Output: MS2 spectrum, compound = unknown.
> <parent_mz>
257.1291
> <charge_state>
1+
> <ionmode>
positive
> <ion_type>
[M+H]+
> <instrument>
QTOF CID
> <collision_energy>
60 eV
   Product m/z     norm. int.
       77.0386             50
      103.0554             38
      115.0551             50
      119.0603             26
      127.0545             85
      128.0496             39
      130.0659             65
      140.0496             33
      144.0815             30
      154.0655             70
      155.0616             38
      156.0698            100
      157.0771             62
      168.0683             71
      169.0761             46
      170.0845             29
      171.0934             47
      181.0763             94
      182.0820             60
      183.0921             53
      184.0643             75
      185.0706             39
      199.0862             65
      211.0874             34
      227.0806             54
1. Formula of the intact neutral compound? C15H16N2O2
2. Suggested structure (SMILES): CCOc1cc(C=C(C)c2cnccn2)ccc1O
